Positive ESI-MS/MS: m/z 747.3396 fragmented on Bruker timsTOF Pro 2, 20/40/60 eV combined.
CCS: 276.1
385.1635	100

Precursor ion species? [2M+Na]+
Give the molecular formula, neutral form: C21H22N4O2
PRECURSOR_FORMULA: C42H44N8NaO4+
